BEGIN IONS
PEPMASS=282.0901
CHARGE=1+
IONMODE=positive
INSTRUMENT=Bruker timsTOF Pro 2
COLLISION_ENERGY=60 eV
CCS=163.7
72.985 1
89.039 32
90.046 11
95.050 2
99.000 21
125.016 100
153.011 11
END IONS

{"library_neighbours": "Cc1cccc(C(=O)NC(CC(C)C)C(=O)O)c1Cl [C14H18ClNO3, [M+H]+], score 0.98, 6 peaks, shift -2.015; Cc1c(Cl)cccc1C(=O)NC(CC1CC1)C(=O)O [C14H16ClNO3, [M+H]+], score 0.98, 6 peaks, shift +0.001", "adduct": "[M+H]+", "formula": "C14H16ClNO3", "groups": "carboxylic acid, amide, benzene ring, aryl chloride", "smiles": "Cc1cc(Cl)ccc1C(=O)NC1CCCC1C(=O)O"}
